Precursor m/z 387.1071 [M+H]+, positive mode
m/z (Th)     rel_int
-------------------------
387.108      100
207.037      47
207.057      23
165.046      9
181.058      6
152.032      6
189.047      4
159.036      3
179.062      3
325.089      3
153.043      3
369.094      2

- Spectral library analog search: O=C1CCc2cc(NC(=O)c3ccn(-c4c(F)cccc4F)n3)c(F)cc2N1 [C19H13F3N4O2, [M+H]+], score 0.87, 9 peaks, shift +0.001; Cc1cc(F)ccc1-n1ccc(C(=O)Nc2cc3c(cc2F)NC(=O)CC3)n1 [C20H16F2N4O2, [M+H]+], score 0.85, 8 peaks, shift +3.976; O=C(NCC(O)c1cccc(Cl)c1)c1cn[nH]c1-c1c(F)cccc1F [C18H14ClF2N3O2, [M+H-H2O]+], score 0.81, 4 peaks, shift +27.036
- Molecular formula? C19H13F3N4O2
- Which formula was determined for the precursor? C19H14F3N4O2+
- Fragment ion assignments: 207.057 C10H8FN2O2+; 165.046 C8H6FN2O+
- Single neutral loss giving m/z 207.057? C9H6F2N2
- Structure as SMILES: C1CC(=O)Nc2cc(F)c(NC(=O)c3ccn(-c4ccc(F)cc4F)n3)cc21
- Instrument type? Bruker timsTOF Pro 2
- Energy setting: 20/40/60 eV combined
- CCS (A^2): 199.6
